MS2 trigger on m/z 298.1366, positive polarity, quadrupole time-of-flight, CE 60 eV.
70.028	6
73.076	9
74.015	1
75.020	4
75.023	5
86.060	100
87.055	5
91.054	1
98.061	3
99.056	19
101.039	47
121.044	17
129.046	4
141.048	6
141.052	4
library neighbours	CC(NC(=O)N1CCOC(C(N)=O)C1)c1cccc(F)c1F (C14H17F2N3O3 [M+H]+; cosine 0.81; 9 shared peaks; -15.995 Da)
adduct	[M+H]+
formula	C14H17F2N3O2
fragments	121.044 C8H6F+, 101.039 C8H5+, 99.056 C4H7N2O+, 87.055 C3H7N2O+, 86.060 C4H8NO+, 75.023 C6H3+, 73.076 C3H9N2+, 70.028 C3H4NO+
smiles	O=C1CCN(C(=O)NCCc2cc(F)ccc2F)CCN1
